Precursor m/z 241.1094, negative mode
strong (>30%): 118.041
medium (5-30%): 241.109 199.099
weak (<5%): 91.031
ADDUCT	[M-H]-
NEUTRAL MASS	242.1168
FORMULA	C13H14N4O
SMILES	N#Cc1ccc(NC2CC(=O)N(C3CC3)C2)cn1
NAME	5-[(1-cyclopropyl-5-oxopyrrolidin-3-yl)amino]pyridine-2-carbonitrile
INSTRUMENT	Bruker timsTOF Pro 2
COLLISION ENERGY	20 eV
CCS	158.8
